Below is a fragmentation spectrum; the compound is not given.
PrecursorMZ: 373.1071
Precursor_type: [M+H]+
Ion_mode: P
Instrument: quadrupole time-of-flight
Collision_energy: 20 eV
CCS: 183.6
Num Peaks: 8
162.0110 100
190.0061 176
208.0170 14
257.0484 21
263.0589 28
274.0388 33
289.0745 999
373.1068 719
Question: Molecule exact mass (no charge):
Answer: 372.0989
Question: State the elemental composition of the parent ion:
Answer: C18H18ClN4O3+
Question: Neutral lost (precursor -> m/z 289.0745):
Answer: C3H4N2O
Question: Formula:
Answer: C18H17ClN4O3
Question: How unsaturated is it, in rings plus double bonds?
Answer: 12
Question: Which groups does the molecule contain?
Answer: amide; methoxy; benzene ring; pyridine; pyrrolidine; aryl chloride
Question: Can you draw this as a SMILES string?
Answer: COC1CC(c2nnc(C)o2)N(C(=O)c2ccc3ccc(Cl)cc3n2)C1
